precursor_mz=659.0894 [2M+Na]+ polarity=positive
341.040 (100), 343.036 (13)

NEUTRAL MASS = 318.0497
FORMULA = C15H14N2O2S2
INSTRUMENT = Bruker timsTOF Pro 2
COLLISION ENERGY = 20 eV
CCS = 252.6
